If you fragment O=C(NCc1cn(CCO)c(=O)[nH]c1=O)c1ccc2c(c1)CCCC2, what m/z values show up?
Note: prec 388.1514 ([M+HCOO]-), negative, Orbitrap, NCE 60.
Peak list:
mz[41.9981]=32,
mz[44.9977]=2,
mz[68.0501]=11,
mz[82.0293]=39,
mz[112.0399]=100
